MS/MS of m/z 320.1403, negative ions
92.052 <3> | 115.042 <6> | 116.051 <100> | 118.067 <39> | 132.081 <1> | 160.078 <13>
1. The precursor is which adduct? [M-H]-
2. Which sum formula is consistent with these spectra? C19H19N3O2
3. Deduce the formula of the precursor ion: C19H18N3O2-
4. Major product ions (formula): 160.078 C10H10NO-, 118.067 C8H8N-, 116.051 C8H6N-, 115.042 C8H5N-, 92.052 C6H6N-
5. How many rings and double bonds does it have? 12
6. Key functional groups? amide, benzene ring, indole
7. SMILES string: CC(=O)Nc1cccc(C(C)NC(=O)c2cc3ccccc3[nH]2)c1
8. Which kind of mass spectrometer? Bruker timsTOF Pro 2
9. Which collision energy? 60 eV
10. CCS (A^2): 180.8
